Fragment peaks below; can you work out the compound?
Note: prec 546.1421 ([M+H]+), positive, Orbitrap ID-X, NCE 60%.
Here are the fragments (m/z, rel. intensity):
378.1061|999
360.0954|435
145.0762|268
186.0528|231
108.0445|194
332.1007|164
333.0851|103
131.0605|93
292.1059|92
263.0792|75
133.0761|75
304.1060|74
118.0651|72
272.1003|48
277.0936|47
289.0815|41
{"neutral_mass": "545.1345", "precursor_ion": "C25H23F3N5O4S+", "fragments": "360.0954 C18H13F3N3O2+, 332.1007 C17H13F3N3O+, 304.1060 C16H13F3N3+, 292.1059 C15H13F3N3+, 263.0792 C14H10F3N2+", "formula": "C25H22F3N5O4S", "rdbe": "16", "class": "Organoheterocyclic compounds > Pyridines and derivatives > Pyrazolylpyridines", "groups": "amide; sulfone; benzene ring; pyridine; pyrazole; trifluoromethyl", "smiles": "Cc1c(-c2ccnn2C)cc(C(=O)NCc2ccc(S(C)(=O)=O)cn2)c(=O)n1-c1cccc(C(F)(F)F)c1"}
